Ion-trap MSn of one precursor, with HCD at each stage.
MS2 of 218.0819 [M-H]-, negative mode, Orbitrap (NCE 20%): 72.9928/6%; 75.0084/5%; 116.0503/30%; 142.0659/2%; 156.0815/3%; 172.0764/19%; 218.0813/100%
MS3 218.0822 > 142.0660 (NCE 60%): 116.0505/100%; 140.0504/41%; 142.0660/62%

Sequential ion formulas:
C12H12NO3- -(C2H4O3)-> C10H8N-
1. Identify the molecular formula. C12H13NO3
2. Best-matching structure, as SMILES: CC(c1c[nH]c2ccccc12)C(O)C(=O)O
